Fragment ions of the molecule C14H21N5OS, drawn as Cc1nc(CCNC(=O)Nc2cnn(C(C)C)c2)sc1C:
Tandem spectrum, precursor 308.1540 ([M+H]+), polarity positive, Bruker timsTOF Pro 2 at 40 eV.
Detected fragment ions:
strong (>30%): 128.0533 140.0533
medium (5-30%): 87.0269 110.0353 127.0454 183.0591
weak (<5%): 157.0800
